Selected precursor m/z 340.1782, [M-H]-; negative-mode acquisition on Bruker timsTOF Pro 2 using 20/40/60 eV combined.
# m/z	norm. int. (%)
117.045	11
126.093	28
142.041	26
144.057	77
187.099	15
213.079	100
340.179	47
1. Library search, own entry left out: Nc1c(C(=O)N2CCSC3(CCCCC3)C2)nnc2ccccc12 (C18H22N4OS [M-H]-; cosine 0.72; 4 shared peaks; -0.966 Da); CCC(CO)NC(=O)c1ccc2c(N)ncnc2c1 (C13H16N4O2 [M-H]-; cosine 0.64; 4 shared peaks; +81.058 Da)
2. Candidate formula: C18H23N5O2
3. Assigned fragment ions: 213.079 C11H9N4O-, 144.057 C8H6N3-, 126.093 C7H12NO-
4. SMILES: CN1CCCCC(C(=O)NC2CN(c3nc4ccccc4[nH]3)C2)C1=O
